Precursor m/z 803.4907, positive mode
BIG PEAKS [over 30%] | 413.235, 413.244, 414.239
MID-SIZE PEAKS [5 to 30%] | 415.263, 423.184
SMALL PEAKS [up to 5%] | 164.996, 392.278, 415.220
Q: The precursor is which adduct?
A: [2M+Na]+
Q: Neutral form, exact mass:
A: 390.2519
Q: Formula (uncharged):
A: C22H34N2O4
Q: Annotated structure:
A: C1CN(CC(=O)NC(C)c2cc(OC)c(OC)cc2C)CC2(CCCCC2)O1
Q: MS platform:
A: Bruker timsTOF Pro 2
Q: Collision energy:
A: 40 eV
Q: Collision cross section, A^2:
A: 288.4
